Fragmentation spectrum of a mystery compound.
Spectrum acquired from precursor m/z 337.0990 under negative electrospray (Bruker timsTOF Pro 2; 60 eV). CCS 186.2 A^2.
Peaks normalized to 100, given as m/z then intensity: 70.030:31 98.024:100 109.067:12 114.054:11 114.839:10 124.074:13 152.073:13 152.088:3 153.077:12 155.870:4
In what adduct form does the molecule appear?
[M-H]-
What's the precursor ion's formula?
C16H15F2N2O4-
Which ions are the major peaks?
153.077 C8H11NO2-, 124.074 C7H10NO-, 114.054 C5H8NO2-, 98.024 C4H4NO2-, 70.030 C3H4NO-
Molecular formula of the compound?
C16H16F2N2O4
Does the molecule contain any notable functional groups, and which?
carboxylic acid, amide, lactam, benzene ring, pyrrolidine, aryl fluoride
Which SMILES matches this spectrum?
c1cc(F)cc(F)c1N1CC(C(=O)N2CCC(C(=O)O)C2)CC1=O
